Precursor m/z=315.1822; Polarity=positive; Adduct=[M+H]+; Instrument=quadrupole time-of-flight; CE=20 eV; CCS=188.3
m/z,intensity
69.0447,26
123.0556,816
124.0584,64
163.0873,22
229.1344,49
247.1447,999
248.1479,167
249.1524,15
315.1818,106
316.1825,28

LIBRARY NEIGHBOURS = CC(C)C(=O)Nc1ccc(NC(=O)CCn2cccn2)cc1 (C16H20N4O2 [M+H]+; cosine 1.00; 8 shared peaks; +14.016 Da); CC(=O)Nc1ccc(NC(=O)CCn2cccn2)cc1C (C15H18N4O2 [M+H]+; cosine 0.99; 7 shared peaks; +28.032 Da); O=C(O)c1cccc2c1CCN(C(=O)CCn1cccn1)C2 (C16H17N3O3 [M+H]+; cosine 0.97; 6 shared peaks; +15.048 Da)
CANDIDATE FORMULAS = C10H22N10S (-0.1 ppm), C17H22N4O2 (+2.1 ppm), C14H26ClF3N2 (+4.0 ppm), C12H23ClN8 (+4.8 ppm), C10H19FN10O (+7.0 ppm); 28 CHNOPSFCl formulas within 10 ppm
FORMULA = C17H22N4O2
SMILES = C(C(=O)Nc1ccc(NC(=O)CCn2cccn2)cc1)C(C)C
NAME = 3-methyl-N-{4-[3-(1H-pyrazol-1-yl)propanamido]phenyl}butanamide
